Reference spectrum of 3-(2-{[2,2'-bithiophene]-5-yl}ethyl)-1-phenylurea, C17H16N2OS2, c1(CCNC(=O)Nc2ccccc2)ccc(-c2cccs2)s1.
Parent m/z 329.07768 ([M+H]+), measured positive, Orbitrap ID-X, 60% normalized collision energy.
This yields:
58.99490 ... 46, 92.04927 ... 22 C6H6N+, 94.06499 ... 147 C6H8N+, 95.04902 ... 21, 97.01054 ... 63 C5H5S+, 109.01058 ... 67 C6H5S+, 109.07592 ... 115 C6H9N2+, 115.05412 ... 98, 126.96692 ... 26, 134.01836 ... 99, 147.02618 ... 174, 148.03403 ... 43, 149.04181 ... 80, 159.02617 ... 90, 160.03400 ... 901, 177.99068 ... 36 C9H6S2+, 181.01399 ... 50 C9H9S2+, 190.99844 ... 34 C10H7S2+, 192.00607 ... 20 C10H8S2+, 193.01395 ... 999 C10H9S2+
